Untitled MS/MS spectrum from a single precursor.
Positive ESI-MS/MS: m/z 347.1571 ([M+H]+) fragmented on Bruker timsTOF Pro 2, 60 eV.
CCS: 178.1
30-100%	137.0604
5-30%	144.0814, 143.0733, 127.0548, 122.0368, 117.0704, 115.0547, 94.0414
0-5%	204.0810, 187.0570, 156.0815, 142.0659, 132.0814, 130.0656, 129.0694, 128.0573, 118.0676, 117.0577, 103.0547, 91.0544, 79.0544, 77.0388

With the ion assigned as [M+H]+, the free molecule has mass 347.1571 - 1.0073 = 346.1498.
Formula: C19H20F2N2O2, +1.6 ppm, RDBE 10 (one of 66 candidates at 10 ppm).
Fragment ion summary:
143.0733 C10H9N+, loss of C9H12F2NO2
137.0604 C8H9O2+, loss of C11H12F2N2
122.0368 C7H6O2+, loss of C12H15F2N2
115.0547 C9H7+, loss of C10H14F2N2O2
94.0414 C6H6O+, loss of C13H15F2N2O
With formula C19H20F2N2O2, the structure that explains the spectrum is COc1cc(CNCCc2c[nH]c3ccccc23)ccc1OC(F)F.
